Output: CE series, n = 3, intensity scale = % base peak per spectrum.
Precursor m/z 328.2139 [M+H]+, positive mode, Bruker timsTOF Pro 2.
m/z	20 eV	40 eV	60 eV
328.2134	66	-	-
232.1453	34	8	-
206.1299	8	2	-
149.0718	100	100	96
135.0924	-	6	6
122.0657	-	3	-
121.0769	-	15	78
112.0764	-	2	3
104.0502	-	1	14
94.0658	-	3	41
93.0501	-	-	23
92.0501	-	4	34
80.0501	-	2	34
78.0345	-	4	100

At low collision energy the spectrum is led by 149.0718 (C8H9N2O+); at high energy, 78.0345 (C5H4N+) takes over.
Major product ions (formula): 232.1453 C13H18N3O+, 149.0718 C8H9N2O+, 121.0769 C7H9N2+, 104.0502 C7H6N+, 94.0658 C6H8N+, 92.0501 C6H6N+, 80.0501 C5H6N+, 78.0345 C5H4N+. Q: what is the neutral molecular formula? C18H25N5O. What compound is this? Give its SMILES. Cc1cc(C)n(CC2CCCN2C(=O)c2cccnc2N(C)C)n1.
